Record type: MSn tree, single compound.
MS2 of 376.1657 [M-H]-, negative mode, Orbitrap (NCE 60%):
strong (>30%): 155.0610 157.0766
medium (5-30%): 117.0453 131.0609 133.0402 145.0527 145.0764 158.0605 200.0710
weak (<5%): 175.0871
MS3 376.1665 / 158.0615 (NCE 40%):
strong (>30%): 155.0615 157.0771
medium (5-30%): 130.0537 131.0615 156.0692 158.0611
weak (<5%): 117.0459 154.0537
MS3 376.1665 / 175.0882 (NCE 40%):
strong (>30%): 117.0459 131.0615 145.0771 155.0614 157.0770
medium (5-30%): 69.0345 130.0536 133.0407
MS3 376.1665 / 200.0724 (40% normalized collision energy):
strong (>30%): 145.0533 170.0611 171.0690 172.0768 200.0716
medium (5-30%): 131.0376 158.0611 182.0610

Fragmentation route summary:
C22H22N3O3-, minus C12H14N2O2 gives C10H8NO-
C22H22N3O3-, minus C12H11NO2 gives C10H11N2O-
C22H22N3O3-, minus C10H12N2O gives C12H10NO2-
What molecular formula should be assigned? C22H23N3O3. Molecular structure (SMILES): O=C1Cc2cc(CCCC(=O)Nc3ccccc3N3CCCC3=O)ccc2N1.
